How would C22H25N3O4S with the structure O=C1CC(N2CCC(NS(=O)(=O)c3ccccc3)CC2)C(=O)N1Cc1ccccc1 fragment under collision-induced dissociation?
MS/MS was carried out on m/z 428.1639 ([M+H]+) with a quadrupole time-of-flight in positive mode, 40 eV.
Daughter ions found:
82.0655 3
83.0732 14
91.0544 48
96.0810 4
110.0238 4
110.0968 7
111.0555 7
136.0759 3
139.0505 17
145.1008 3
175.0870 5
217.0977 100
243.1137 4
267.1165 5
271.1446 48
293.0966 2
Ion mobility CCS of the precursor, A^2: 198.9
